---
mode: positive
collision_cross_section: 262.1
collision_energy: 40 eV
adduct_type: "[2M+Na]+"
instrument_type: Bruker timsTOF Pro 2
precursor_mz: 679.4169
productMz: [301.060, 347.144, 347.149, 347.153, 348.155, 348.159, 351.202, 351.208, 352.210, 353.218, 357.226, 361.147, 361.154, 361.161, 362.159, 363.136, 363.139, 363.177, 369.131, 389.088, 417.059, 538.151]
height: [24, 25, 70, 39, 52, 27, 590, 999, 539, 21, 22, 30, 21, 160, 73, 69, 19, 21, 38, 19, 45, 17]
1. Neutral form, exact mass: 328.2151
2. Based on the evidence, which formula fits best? C20H28N2O2
